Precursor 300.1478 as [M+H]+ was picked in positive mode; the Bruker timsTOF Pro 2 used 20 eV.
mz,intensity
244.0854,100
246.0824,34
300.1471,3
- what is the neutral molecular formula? C14H22ClN3O2
- Suggested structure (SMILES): COC1CCN(c2cnn(C(C)(C)C)c(=O)c2Cl)CC1
